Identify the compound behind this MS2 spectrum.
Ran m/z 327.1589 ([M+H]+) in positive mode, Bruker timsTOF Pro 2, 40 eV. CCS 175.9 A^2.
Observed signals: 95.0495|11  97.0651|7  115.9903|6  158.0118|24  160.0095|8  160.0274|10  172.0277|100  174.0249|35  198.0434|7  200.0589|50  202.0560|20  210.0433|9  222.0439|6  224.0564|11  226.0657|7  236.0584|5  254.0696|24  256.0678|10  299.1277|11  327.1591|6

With [M+H]+ as the ion type, we get M = 327.1589 - 1.0073 = 326.1516.
Taking C15H23ClN4O2 from the 43 candidates at 10 ppm (+2.1 ppm error, RDBE 6).
The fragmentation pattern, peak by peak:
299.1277 C13H20ClN4O2+, loss of ethylene (C2H4)
254.0696 C11H13ClN3O2+, loss of C4H11N
210.0433 C9H9ClN3O+, loss of C6H15NO
200.0589 C8H11ClN3O+, loss of C7H13NO
172.0277 C6H7ClN3O+, loss of C9H17NO
158.0118 C5H5ClN3O+, loss of C10H19NO
95.0495 C6H7O+, loss of C9H17ClN4O
Interpreted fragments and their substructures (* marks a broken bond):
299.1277 *Oc1nc(N2CC3COCC3(CN(C)C)C2)ncc1Cl
200.0589 *CN(C*)c1ncc(Cl)c(OCC)n1
172.0277 *N(*)c1ncc(Cl)c(OCC)n1
This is rac-{[(3aR,6aR)-5-(5-chloro-4-ethoxypyrimidin-2-yl)-hexahydro-1H-furo[3,4-c]pyrrol-3a-yl]methyl}dimethylamine (C15H23ClN4O2): CCOc1nc(N2CC3COCC3(CN(C)C)C2)ncc1Cl
